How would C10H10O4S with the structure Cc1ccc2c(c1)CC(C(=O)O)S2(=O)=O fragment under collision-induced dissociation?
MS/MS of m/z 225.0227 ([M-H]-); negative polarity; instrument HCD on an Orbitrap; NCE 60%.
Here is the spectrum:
m/z;Intensität;Zuordnung
63.962;1000;O2S-
155.016;592;C7H7O2S-
91.055;262;C7H7-
90.985;97;C2H3O2S-
107.050;51;
